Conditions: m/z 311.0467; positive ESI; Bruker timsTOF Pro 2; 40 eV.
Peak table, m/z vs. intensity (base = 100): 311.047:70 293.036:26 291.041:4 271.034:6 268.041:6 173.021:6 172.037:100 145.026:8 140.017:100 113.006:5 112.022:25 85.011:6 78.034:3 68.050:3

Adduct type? [M+H]+. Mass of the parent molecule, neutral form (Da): 310.0388. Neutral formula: C14H9F3N2OS. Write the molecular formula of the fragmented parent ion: C14H10F3N2OS+. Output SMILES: Cc1csc2nc(-c3cccc(C(F)(F)F)c3)[nH]c(=O)c12.
